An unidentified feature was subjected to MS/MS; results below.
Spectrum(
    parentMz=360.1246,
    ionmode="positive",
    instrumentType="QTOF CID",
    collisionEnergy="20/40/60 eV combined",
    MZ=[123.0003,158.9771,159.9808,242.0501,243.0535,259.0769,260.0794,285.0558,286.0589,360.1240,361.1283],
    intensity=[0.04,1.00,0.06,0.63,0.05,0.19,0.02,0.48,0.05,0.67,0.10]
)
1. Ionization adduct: [M+H]+
2. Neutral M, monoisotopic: 359.1167
3. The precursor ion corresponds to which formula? C16H24Cl2N3O2+
4. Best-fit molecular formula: C16H23Cl2N3O2
5. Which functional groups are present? alcohol; tertiary amine; urea; benzene ring; piperidine; aryl chloride
6. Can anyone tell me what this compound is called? 1-{1-[(3,5-dichlorophenyl)methyl]piperidin-4-yl}-3-[(2S)-1-hydroxypropan-2-yl]urea
7. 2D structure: CC(CO)NC(=O)NC1CCN(Cc2cc(Cl)cc(Cl)c2)CC1
